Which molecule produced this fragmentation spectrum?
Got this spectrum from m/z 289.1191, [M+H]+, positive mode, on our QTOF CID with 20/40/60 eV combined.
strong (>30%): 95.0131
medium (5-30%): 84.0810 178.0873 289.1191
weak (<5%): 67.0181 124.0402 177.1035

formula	C15H16N2O4
smiles	O=C(NC1CCN(C(=O)c2ccoc2)CC1)c1ccoc1
